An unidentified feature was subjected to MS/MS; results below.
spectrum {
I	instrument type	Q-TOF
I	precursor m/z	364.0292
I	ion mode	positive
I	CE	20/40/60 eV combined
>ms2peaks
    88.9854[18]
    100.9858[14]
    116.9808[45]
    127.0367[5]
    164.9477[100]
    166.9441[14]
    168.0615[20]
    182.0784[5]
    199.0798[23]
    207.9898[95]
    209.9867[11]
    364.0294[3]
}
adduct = [M+H]+
formula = C14H12F3NO3S2
smiles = O1CCN(S(=O)(=O)c2sccc2F)C(c2cc(F)cc(F)c2)C1
